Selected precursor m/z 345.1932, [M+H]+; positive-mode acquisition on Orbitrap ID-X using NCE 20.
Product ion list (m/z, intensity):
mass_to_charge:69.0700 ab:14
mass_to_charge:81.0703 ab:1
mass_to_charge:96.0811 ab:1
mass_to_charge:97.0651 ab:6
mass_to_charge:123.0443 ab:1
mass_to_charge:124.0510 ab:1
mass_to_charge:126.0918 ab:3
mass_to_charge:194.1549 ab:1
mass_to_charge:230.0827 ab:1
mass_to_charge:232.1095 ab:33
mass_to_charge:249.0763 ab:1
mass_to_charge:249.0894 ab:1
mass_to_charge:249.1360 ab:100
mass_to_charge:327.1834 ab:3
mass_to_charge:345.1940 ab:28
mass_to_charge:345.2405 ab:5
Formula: C18H24N4O3
Smiles: Cc1nc(-c2noc(C3CCC(NC(=O)C4CCCC4)CC3)n2)co1
